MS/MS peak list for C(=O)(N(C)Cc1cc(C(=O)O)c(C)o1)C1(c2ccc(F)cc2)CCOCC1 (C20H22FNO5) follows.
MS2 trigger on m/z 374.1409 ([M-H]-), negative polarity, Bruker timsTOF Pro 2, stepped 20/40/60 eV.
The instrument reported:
93.034 41 C6H5O-
137.025 40
150.055 93 C8H8NO2-
179.086 334
236.107 224
330.151 999 C19H21FNO3-
374.140 647 C20H21FNO5-
